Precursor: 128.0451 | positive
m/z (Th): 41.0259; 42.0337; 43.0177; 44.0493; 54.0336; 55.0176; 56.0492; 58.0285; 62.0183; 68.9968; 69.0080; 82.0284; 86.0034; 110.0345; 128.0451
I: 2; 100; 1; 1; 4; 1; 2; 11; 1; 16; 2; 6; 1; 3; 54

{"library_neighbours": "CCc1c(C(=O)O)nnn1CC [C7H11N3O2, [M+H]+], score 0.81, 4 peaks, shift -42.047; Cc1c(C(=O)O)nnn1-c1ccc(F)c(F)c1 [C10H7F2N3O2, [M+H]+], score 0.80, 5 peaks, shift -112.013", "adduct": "[M+H]+", "formula": "C4H5N3O2", "groups": "carboxylic acid", "smiles": "Cn1cc(C(=O)O)nn1", "instrument": "Orbitrap ID-X", "collision_energy": "30% (normalized)"}
